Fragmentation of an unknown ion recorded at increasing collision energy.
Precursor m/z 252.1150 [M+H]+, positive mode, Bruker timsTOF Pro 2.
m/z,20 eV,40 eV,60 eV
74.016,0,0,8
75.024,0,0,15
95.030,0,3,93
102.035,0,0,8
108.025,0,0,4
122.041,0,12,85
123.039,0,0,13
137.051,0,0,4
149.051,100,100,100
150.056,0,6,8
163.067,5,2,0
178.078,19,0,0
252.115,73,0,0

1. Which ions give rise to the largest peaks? 178.078 C9H9FN3+; 149.051 C8H6FN2+
2. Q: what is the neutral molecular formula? C12H14FN3O2
3. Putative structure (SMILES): c1(CNC(=O)COCC)nc2cc(F)ccc2[nH]1
